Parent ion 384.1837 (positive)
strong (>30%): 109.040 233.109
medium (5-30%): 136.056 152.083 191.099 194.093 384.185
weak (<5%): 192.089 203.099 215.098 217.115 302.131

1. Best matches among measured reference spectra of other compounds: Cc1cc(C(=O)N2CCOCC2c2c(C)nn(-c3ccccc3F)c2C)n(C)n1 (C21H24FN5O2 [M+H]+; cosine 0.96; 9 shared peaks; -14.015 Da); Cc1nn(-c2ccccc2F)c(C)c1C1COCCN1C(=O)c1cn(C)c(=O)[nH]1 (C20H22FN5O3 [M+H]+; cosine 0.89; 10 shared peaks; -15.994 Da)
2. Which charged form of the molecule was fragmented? [M+H]+
3. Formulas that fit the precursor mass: C20H22FN5O2 (+1.7 ppm), C17H26ClF4N3 (+3.4 ppm), C23H21N5O (+4.7 ppm); 64 CHNOPSFCl formulas within 10 ppm
4. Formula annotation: C20H22FN5O2
5. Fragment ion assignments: 233.109 C13H14FN2O+; 217.115 C13H14FN2+; 194.093 C9H12N3O2+; 191.099 C11H12FN2+
6. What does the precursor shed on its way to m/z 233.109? C7H9N3O
7. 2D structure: c1(C)nn(-c2ccccc2F)c(C)c1C1COCCN1C(=O)c1ccnn1C
8. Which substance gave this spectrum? 3-[1-(2-fluorophenyl)-3,5-dimethyl-1H-pyrazol-4-yl]-4-(1-methyl-1H-pyrazole-5-carbonyl)morpholine
9. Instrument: Bruker timsTOF Pro 2
10. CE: 40 eV
11. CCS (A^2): 190.0
